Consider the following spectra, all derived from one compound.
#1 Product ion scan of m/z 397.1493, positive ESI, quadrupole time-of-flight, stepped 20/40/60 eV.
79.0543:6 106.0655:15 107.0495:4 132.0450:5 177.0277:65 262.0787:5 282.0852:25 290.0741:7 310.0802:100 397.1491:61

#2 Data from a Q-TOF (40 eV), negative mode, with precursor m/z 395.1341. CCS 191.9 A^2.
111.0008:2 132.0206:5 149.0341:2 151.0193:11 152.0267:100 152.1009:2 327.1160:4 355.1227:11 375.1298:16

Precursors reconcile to 396.1420 from 397.1493 as [M+H]+, 396.1414 from 395.1341 as [M-H]-.
{"formula": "C18H19F3N4O3", "fragments": "from the [M+H]+ precursor, 310.0802 C14H11F3N3O2+, 282.0852 C13H11F3N3O+, 262.0787 C13H10F2N3O+, 177.0277 C6H4F3N2O+, 106.0655 C7H8N+", "smiles": "Cc1ccc(NC(=O)c2c(C(F)(F)F)n[nH]c2C)cc1C(=O)N1CCOCC1"}
